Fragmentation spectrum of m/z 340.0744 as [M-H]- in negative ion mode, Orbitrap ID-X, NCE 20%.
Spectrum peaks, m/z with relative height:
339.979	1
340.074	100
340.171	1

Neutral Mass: 341.0819
Formula: C19H16ClNO3
